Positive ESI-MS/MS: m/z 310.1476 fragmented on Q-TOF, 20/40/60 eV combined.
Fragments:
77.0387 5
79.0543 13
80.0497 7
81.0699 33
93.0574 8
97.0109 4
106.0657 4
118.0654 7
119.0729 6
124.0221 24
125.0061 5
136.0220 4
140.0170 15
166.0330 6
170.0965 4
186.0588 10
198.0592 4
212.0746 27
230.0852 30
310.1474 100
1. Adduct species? [M+H]+
2. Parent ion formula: C16H24NO3S+
3. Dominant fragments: 230.0852 C10H16NO3S+; 212.0746 C10H14NO2S+; 140.0170 C6H6NOS+; 124.0221 C6H6NS+; 81.0699 C6H9+
4. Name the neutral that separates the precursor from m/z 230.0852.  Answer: C6H8
5. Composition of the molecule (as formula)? C16H23NO3S
6. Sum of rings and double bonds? 6
7. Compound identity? 9-[2-(ethanesulfonyl)phenyl]-6-oxa-9-azaspiro[4.5]decane
8. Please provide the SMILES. O1CCN(c2ccccc2S(=O)(=O)CC)CC12CCCC2
